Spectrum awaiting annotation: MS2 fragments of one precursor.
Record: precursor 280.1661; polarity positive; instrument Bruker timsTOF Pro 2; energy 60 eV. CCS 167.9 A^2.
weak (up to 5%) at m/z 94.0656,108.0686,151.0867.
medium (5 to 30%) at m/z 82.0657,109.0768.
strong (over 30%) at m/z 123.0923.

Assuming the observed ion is [M+H]+, M is 280.1661 - 1.0073 = 279.1588 Da.
Against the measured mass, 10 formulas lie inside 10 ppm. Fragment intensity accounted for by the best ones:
C14H21N3O3 +1.9 ppm, 100%
C12H23F2N3S +2.7 ppm, 99%
C8H22N7O2P +5.6 ppm, 100%
C12H18FN7 -7.0 ppm, 100%
The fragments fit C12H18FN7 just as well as C14H21N3O3, but the true formula is C14H21N3O3 (+1.9 ppm, RDBE 6).
Peak-by-peak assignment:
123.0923 C7H11N2+, loss of C7H11NO3
109.0768 C6H9N2+, loss of C8H13NO3
108.0686 C6H8N2+, loss of C8H14NO3
94.0656 C6H8N+, loss of C8H14N2O3
82.0657 C5H8N+, loss of C9H14N2O3
Substructures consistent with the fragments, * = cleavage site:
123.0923 *Cc1c(C)nn(C)c1C
109.0768 *c1c(C)nn(C)c1C
108.0686 *c1c(C)nn(C)c1C
82.0657 *CN(*)CC1CC1
Result: 2-[N-(cyclopropylmethyl)-2-(1,3,5-trimethyl-1H-pyrazol-4-yl)acetamido]acetic acid | C14H21N3O3 | Cn1nc(C)c(CC(=O)N(CC(=O)O)CC2CC2)c1C
